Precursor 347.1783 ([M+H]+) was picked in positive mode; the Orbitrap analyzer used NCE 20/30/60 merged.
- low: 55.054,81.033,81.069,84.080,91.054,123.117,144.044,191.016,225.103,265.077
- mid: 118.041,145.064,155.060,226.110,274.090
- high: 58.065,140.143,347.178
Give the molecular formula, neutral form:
C19H26N2O2S
Can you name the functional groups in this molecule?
secondary amine; sulfonamide; benzene ring; piperidine
Propose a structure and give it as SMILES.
CC1(C)CC(NS(=O)(=O)c2cccc3ccccc23)CC(C)(C)N1
